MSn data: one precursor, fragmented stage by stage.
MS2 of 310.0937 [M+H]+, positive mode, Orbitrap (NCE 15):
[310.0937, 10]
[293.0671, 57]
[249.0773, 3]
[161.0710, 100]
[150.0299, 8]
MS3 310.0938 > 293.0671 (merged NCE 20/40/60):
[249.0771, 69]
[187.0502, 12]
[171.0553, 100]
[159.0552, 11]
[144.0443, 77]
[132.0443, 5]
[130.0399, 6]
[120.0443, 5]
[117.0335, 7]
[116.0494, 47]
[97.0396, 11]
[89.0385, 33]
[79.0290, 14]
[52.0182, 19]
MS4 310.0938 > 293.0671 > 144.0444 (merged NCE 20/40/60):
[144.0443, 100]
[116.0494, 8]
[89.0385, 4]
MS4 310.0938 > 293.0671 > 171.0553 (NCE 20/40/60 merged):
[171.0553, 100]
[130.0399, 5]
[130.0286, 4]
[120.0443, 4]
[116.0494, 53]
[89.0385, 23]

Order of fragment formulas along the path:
C15H12N5O3+ -(H3N)-> C15H9N4O3+ -(C6H3N3O2)-> C9H6NO+
C15H12N5O3+ -(H3N)-> C15H9N4O3+ -(C5H2N2O2)-> C10H7N2O+
1. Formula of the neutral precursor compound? C15H11N5O3
2. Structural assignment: c1cc(NC(=O)c2nccnc2C(N)=O)cc(-c2ncco2)c1
